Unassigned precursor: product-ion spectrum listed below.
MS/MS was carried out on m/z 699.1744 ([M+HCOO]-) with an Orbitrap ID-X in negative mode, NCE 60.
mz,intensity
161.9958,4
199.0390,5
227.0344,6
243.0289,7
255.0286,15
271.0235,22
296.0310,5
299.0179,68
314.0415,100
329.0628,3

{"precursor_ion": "C30H35O19-", "fragments": "314.0415 C16H10O7-, 296.0310 C16H8O6-", "formula": "C29H34O17", "smiles": "COc1cc2occ(-c3ccc(OC4OC(COC5OC(CO)C(O)C(O)C5O)C(O)C(O)C4O)c(O)c3)c(=O)c2c(OC)c1O"}
